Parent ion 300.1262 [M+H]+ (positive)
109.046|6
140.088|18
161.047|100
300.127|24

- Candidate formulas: C12H23F2NOS2 (0.0 ppm), C15H14FN5O (+2.3 ppm), C15H17N5S (-5.2 ppm); 30 CHNOPSFCl formulas within 10 ppm
- Neutral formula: C15H14FN5O
- Proposed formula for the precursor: C15H15FN5O+
- Annotate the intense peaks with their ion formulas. 161.047 C7H5N4O+, 140.088 C8H11FN+, 109.046 C7H6F+
- Class-specific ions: 109.046 = fluorobenzyl
- What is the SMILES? c1cccn2c(NC(=O)N(C)Cc3ccccc3F)nnc12
- Can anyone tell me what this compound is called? 1-[(2-fluorophenyl)methyl]-1-methyl-3-{[1,2,4]triazolo[4,3-a]pyridin-3-yl}urea
- Instrument: Bruker timsTOF Pro 2
- Collision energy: 20 eV
- Collision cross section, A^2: 167.9
